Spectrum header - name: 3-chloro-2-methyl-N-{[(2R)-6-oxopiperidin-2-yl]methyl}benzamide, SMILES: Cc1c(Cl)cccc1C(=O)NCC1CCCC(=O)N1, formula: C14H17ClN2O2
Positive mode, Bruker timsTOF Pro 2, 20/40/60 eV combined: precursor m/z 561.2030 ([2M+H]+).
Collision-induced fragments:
- BIG PEAKS: 153.0105 [C8H6ClO+]	281.1058 [C14H18ClN2O2+]
- MID-SIZE PEAKS: 263.0946 [C14H16ClN2O+]
- SMALL PEAKS: 112.0749 [C6H10NO+]	125.0148 [C7H6Cl+]
Ion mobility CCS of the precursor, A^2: 226.3
